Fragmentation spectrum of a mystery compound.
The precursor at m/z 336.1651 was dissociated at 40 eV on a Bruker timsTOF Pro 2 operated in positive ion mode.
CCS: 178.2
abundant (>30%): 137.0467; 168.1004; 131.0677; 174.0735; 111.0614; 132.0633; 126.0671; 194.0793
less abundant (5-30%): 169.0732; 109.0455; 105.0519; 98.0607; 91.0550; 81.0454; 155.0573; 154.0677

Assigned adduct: [M+H]+. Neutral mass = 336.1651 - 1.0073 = 335.1578 Da.
Neutral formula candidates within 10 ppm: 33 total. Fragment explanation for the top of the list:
C13H20F3N5O2 +2.7 ppm, 100%
C13H23F2N5OS -3.9 ppm, 100%
C16H19F2N5O +6.1 ppm, 95%
C12H22FN5O5 -8.0 ppm, 93%
Equal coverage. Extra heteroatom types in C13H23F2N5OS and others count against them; C13H20F3N5O2 stands (+2.7 ppm, RDBE 5).
The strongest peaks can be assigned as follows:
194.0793 C8H11F3NO+, loss of C5H10N4O
169.0732 C6H9N4O2+, loss of C7H12F3N
168.1004 C7H13F3N+, loss of C6H8N4O2
155.0573 C5H7N4O2+, loss of C8H14F3N
132.0633 C6H8F2N+, loss of C7H13FN4O2
131.0677 C7H9F2+, loss of C6H12FN5O2
105.0519 C5H7F2+, loss of C8H14FN5O2
98.0607 C5H8NO+, loss of C8H13F3N4O
Taken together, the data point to COCc1nnc(CNC(=O)N2CCCC(C(F)(F)F)C2C)[nH]1 (C13H20F3N5O2).
